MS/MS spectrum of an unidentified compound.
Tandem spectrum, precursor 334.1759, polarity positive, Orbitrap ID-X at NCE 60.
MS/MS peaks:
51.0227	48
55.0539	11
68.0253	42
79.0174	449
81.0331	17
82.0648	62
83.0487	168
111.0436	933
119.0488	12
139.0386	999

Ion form [M+H]+; neutral M computed as 334.1759 - 1.0073 = 333.1686.
Tolerance 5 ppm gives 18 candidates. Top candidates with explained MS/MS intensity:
C17H23N3O4 -0.7 ppm, 100%
C12H24ClN7O2 +1.9 ppm, 100%
C11H24N7O3P +2.4 ppm, 100%
C10H20FN9O3 +3.9 ppm, 100%
C14H24FN3O5 -4.1 ppm, 100%
Parsimony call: C17H23N3O4 (-0.7 ppm, RDBE 8) beats C12H24ClN7O2, which covers the fragments equally but needs more heteroatom kinds.
Fragment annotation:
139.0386 C7H7O3+, loss of C10H17N3O
111.0436 C6H7O2+, loss of C11H17N3O2
83.0487 C5H7O+, loss of C12H17N3O3
82.0648 C5H8N+, loss of C12H16N2O4
79.0174 C5H3O+, loss of C12H21N3O3
51.0227 C4H3+, loss of C13H21N3O4
Pieces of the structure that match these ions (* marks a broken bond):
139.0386 *Cc1ccc(C(=O)OC)o1
111.0436 *Cc1ccc(C(*)=O)o1
83.0487 *Cc1ccc(*)o1
82.0648 *C1CCN(*)CC1
Identified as C1(c2nnc(C(C)C)o2)CCN(Cc2ccc(C(=O)OC)o2)CC1 (molecular formula C17H23N3O4).
